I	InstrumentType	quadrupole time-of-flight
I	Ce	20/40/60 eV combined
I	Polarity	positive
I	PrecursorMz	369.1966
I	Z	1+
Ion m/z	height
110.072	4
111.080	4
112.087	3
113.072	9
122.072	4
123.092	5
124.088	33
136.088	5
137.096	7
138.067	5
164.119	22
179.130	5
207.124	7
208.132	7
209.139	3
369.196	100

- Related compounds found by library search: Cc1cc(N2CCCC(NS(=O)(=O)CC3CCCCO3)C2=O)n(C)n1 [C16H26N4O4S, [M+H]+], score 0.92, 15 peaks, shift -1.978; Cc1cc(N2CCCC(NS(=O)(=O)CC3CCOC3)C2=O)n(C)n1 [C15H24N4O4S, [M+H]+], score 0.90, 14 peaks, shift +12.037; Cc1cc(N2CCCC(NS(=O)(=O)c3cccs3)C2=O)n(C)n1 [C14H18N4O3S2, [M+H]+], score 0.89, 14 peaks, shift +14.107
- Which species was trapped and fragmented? [M+H]+
- Neutral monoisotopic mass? 368.1882
- What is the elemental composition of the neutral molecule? C17H28N4O3S
- Which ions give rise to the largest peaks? 164.119 C9H14N3+, 124.088 C6H10N3+, 113.072 C5H9N2O+
- Resolved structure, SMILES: Cc1cc(N2CCCC(NS(=O)(=O)CC3CCCCC3)C2=O)n(C)n1
